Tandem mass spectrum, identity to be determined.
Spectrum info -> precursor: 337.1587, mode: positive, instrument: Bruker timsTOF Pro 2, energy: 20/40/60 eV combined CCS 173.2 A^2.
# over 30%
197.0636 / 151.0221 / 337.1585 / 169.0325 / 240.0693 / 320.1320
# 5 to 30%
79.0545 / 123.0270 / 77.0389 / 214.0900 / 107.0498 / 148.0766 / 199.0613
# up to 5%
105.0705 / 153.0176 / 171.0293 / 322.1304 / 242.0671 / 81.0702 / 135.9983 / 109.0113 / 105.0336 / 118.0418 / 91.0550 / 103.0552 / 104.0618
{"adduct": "[M+H]+", "formula": "C17H24N2O3S", "smiles": "CCS(=O)(=O)c1ccccc1CCNC(=O)C1CC(N)C2CC12"}
